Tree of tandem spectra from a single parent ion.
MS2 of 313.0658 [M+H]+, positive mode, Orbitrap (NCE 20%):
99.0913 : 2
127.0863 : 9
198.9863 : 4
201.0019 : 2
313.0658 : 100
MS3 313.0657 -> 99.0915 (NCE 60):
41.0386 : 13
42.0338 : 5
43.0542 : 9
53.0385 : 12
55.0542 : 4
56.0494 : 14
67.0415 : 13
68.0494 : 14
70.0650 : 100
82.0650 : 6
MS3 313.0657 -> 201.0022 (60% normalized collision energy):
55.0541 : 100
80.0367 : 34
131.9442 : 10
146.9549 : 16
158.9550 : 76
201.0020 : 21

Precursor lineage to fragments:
C12H18BrN4O+ -(C7H7BrN2O)-> C5H11N2+
C12H18BrN4O+ -(C5H8N2O)-> C7H10BrN2+
FORMULA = C12H17BrN4O
SMILES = O=C1NCCCC1N1CC(Cn2cc(Br)cn2)C1
NAME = 3-{3-[(4-bromo-1H-pyrazol-1-yl)methyl]azetidin-1-yl}piperidin-2-one
